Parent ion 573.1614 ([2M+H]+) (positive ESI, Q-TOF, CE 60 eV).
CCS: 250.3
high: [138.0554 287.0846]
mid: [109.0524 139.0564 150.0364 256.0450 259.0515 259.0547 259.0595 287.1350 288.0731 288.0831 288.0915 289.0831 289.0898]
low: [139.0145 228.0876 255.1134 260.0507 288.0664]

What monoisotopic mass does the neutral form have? 286.0776
Identify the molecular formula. C15H14N2O2S
Q: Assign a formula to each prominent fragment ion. 287.0846 C15H15N2O2S+; 255.1134 C15H15N2O2+; 150.0364 C8H8NS+; 138.0554 C7H8NO2+
In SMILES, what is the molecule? c12ccccc1N(C(=O)c1ccc(=O)n(C)c1)CCS2
